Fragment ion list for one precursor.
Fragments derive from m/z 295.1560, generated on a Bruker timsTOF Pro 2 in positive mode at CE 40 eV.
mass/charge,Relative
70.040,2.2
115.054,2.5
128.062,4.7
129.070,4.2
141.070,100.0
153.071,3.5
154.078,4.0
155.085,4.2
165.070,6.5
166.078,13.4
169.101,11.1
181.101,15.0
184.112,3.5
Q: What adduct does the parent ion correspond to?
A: [M+H]+
Q: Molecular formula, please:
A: C17H18N4O
Q: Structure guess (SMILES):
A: C(C)(Cc1ccc2ccccc2c1)NC(=O)Cn1cncn1
